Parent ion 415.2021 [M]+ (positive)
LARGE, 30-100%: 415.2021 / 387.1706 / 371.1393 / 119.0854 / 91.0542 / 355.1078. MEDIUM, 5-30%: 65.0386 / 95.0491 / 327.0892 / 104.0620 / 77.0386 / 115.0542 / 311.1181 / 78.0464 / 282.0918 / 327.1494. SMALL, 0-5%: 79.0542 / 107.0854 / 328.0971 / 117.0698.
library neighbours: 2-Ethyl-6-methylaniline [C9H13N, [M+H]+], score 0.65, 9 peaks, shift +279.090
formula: C26H27N2O3+
precursor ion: C26H27N2O3+
neutral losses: C2H4 (ethylene) to 387.1706
class: Organoheterocyclic compounds > Benzopyrans > 1-benzopyrans
groups: ester; aniline nitrogen; benzene ring
smiles: CCOC(=O)c1ccccc1-c1c2ccc(=[N+](C)C)cc-2oc2cc(N(C)C)ccc12
name: tetramethylrhodamine ethyl ester(1+)
instrument: Orbitrap ID-X, MSn scans merged into one pseudo-MS2
collision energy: merged NCE 20/40/45/60
